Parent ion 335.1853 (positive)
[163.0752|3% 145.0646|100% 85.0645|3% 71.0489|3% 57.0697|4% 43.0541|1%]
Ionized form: [M+H]+
Molecule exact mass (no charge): 334.1780
Formulas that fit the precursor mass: C19H26O5 (0.0 ppm), C17H28F2O2S (+0.6 ppm), C12H26N6O3S (-2.1 ppm), C20H30S2 (-2.6 ppm), C10H20F2N10O (-2.8 ppm); 17 CHNOPSFCl formulas within 5 ppm
What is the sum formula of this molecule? C19H26O5
What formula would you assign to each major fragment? 163.0752 C10H11O2+, 145.0646 C10H9O+, 57.0697 C4H9+
What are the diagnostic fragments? 57.0697 = butyl cation
Count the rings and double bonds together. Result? 7
Compound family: Benzenoids > Phenol esters
Structure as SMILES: CCC(C)C(=O)Oc1cc(C)ccc1C1(COC(=O)C(C)C)CO1
Instrument: Orbitrap ID-X
CE: NCE 15%
